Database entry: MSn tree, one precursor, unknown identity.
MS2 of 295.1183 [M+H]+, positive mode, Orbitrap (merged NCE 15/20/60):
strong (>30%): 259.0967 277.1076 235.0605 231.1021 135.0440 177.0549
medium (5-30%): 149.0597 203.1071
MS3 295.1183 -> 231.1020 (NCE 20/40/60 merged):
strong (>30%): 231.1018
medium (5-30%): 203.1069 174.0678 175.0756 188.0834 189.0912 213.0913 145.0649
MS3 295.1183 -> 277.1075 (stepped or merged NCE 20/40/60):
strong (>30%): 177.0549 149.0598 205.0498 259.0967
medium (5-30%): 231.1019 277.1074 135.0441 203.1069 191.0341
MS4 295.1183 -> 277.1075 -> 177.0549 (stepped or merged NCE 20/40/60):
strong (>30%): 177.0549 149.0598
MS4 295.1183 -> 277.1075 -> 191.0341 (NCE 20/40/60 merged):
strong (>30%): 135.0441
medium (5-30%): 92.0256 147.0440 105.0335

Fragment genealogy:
C15H19O6+ -(CH4O3)-> C14H15O3+
C15H19O6+ -(H2O)-> C15H17O5+ -(C5H8O2)-> C10H9O3+
C15H19O6+ -(H2O)-> C15H17O5+ -(C5H10O)-> C10H7O4+
Which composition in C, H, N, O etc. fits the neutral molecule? C15H18O6
Annotated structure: COc1cc(O)c2c(=O)oc(CC(O)CC(C)O)cc2c1
Substance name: 3-(2,4-dihydroxypentyl)-8-hydroxy-6-methoxyisochromen-1-one
